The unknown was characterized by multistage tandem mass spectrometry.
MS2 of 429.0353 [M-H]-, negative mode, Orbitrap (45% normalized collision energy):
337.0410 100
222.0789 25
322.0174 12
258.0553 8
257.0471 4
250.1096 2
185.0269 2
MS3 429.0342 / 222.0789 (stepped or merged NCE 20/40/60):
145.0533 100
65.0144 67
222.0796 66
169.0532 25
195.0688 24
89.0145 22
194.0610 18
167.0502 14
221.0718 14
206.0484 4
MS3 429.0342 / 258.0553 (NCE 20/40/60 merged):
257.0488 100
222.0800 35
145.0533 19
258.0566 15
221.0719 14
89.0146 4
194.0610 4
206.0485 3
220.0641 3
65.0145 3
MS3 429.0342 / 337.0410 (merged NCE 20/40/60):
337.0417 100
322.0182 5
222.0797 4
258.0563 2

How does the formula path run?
C17H18ClN2O5S2-, minus C2H4O2S gives C15H14ClN2O3S-
- What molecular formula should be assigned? C17H19ClN2O5S2
- Tentative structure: c1(C)cc(S(=O)(=O)Nc2ccc(Cl)c(N3CCCS3(=O)=O)c2)ccc1OC
